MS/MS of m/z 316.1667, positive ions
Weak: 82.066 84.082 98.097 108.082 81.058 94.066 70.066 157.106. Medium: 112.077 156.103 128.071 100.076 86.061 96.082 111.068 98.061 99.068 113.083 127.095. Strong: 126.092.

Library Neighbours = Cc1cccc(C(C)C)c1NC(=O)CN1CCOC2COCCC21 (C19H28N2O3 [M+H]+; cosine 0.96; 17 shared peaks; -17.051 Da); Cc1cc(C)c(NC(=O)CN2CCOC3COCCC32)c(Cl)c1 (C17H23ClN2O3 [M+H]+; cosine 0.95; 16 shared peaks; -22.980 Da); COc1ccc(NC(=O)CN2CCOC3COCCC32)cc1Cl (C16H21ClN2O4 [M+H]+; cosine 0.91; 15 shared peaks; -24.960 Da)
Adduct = [M+H]+
Formula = C17H21N3O3
Fragments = 156.103 C8H14NO2+; 128.071 C6H10NO2+; 126.092 C7H12NO+; 112.077 C6H10NO+; 111.068 C6H9NO+; 100.076 C5H10NO+; 96.082 C6H10N+; 86.061 C4H8NO+
Smiles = Cc1ccc(-c2noc(CN3CCOC4COCCC43)n2)cc1
Instrument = Bruker timsTOF Pro 2
Collision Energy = 60 eV
Ccs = 179.0
